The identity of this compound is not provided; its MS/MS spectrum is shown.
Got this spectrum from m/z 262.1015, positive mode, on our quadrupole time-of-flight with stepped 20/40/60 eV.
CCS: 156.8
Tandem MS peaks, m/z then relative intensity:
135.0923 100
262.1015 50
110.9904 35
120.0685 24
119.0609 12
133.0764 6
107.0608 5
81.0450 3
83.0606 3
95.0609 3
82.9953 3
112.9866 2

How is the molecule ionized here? [M+H]+. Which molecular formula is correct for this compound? C13H15N3OS. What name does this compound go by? 1-methyl-2-[1-(thiophene-2-carbonyl)pyrrolidin-2-yl]-1H-imidazole. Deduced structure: Cn1ccnc1C1CCCN1C(=O)c1cccs1.
